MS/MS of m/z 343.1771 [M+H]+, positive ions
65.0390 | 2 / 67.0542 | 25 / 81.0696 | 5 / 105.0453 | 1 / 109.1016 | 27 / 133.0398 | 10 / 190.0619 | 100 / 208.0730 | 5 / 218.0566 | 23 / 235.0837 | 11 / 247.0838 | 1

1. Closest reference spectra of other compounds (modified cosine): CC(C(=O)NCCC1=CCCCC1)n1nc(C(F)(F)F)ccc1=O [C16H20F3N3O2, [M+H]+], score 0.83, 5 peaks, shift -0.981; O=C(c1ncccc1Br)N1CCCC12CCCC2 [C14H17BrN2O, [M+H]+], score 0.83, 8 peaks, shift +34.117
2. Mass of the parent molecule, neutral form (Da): 342.1692
3. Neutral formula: C18H22N4O3
4. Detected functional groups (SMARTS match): amide, pyridine, pyrimidine
5. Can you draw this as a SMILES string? Cn1c(=O)c2ccc(C(=O)NCCC3=CCCCC3)nc2n(C)c1=O
6. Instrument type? Bruker timsTOF Pro 2
7. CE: 40 eV
8. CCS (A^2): 184.6
